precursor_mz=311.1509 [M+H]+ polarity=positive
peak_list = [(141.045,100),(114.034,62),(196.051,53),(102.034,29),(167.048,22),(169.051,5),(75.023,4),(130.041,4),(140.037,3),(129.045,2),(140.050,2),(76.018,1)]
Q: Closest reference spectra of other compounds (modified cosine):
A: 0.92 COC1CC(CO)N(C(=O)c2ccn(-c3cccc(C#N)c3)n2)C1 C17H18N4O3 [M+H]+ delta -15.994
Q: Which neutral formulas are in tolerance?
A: C17H18N4O2 (+2.1 ppm), C9H19F5N4O2 (+2.6 ppm), C12H18F4N4O (+6.3 ppm); 33 CHNOPSFCl formulas within 10 ppm
Q: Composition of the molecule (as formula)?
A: C17H18N4O2
Q: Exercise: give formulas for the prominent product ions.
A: 196.051 C11H6N3O+, 141.045 C9H5N2+, 130.041 C7H4N3+, 102.034 C7H4N+, 75.023 C6H3+
Q: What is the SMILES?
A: CC1CN(C(=O)c2ccn(-c3cccc(C#N)c3)n2)CCCO1
Q: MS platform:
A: Bruker timsTOF Pro 2
Q: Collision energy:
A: 60 eV
Q: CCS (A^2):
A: 178.3
